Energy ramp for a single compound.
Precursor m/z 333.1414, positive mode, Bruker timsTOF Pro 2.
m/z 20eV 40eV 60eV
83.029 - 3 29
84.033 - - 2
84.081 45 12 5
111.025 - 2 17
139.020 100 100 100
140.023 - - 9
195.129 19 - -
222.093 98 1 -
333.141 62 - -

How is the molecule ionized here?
[M+H]+
Fragment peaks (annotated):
222.093 C12H13FNO2+, 195.129 C11H16FN2+, 139.020 C7H4FO2+, 84.081 C5H10N+, 83.029 C5H4F+
Candidate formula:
C18H18F2N2O2
Report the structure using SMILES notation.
O=C(c1ccc(O)cc1F)N1CCC(Nc2ccc(F)cc2)CC1
Which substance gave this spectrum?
3-fluoro-4-{4-[(4-fluorophenyl)amino]piperidine-1-carbonyl}phenol
